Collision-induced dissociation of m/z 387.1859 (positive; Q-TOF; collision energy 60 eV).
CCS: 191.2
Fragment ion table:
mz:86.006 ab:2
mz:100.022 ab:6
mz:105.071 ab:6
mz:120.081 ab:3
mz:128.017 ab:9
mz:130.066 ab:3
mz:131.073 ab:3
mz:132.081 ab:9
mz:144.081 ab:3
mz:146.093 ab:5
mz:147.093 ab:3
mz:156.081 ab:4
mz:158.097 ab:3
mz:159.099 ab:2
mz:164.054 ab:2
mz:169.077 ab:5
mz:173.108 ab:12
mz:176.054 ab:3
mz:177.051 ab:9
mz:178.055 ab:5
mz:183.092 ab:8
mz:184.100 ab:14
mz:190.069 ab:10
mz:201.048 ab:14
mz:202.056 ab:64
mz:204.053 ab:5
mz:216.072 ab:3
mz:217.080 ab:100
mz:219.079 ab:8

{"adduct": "[M+H]+", "formula": "C20H26N4O2S", "smiles": "CC(=O)N(c1ccc(C)c(C)c1)c1nc(CN2CCCC(C(N)=O)C2)cs1"}
